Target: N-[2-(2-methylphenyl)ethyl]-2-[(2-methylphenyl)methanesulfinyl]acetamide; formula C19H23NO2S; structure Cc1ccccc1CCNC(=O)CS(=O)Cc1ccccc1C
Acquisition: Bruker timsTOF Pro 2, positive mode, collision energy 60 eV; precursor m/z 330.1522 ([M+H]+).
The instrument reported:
strong (>30%): 77.0389 79.0545 105.0709
medium (5-30%): 103.0548
weak (<5%): 89.0397 119.0866 127.0102
